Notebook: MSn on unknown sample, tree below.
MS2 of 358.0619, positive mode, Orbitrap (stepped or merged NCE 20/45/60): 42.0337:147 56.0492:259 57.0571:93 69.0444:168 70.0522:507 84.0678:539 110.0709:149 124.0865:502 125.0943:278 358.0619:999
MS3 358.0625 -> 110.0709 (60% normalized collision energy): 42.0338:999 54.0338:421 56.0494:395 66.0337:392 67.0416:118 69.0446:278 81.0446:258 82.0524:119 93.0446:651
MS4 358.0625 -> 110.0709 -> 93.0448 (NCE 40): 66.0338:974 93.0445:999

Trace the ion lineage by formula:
C14H17ClN3O4S+ -(C9H9ClO4S)-> C5H8N3+ -(H3N)-> C5H5N2+
ADDUCT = [M+H]+
FORMULA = C14H16ClN3O4S
SMILES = CCc1nn(C)cc1NS(=O)(=O)c1cc2c(cc1Cl)OCCO2
